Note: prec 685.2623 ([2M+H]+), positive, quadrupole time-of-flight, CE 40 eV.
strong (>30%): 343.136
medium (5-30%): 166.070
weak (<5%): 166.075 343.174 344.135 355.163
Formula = C16H18N6OS
Name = 7-methyl-N-[2-(4,5,6,7-tetrahydro-1,3-benzothiazol-2-yl)ethyl]-[1,2,4]triazolo[1,5-a]pyrimidine-2-carboxamide
Smiles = Cc1ccnc2nc(C(=O)NCCc3nc4c(s3)CCCC4)nn12
